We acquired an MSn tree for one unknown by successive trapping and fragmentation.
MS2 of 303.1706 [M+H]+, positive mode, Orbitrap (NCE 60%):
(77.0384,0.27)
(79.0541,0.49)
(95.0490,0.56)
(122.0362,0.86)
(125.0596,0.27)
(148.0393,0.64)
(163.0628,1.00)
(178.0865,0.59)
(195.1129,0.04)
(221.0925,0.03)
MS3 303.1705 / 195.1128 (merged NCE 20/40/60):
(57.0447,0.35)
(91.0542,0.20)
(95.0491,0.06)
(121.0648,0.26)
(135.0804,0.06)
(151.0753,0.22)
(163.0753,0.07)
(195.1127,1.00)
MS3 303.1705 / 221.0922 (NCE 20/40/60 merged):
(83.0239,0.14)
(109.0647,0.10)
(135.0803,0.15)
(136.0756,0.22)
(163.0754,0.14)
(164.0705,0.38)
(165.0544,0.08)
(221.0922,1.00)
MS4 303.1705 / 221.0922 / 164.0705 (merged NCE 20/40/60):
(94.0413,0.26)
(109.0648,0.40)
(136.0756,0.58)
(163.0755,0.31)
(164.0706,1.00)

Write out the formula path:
C17H23N2O3+, minus C7H8O gives C10H15N2O2+
C17H23N2O3+, minus C6H10 gives C11H13N2O3+, minus C2H3NO gives C9H10NO2+
Q: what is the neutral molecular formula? C17H22N2O3
What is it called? N'-[1-(2,4-dimethoxyphenyl)ethylidene]spiro[2.3]hexane-1-carbohydrazide
Candidate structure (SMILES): COc1ccc(C(C)=NNC(=O)C2CC23CCC3)c(OC)c1
